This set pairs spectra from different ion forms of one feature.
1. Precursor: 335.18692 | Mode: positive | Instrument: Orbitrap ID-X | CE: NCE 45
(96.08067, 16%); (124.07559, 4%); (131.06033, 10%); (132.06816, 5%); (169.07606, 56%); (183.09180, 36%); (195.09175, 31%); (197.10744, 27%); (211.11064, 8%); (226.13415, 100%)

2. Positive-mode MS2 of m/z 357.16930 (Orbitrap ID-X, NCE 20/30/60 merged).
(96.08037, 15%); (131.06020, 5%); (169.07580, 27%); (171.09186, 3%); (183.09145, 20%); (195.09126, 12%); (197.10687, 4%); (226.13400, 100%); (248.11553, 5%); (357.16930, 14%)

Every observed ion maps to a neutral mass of 334.1796 from 335.18692 as [M+H]+; 334.1801 from 357.16930 as [M+Na]+.
Suggest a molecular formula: C20H22N4O
Identify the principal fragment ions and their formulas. from the [M+H]+ precursor, 226.13415 C14H16N3+, 197.10744 C13H13N2+, 195.09175 C13H11N2+, 183.09180 C12H11N2+, 169.07606 C11H9N2+
Molecule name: 2-{1-[(5-cyclopropyl-1,2-oxazol-3-yl)methyl]piperidin-4-yl}-1,8-naphthyridine
Tentative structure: c1cnc2nc(C3CCN(Cc4cc(C5CC5)on4)CC3)ccc2c1
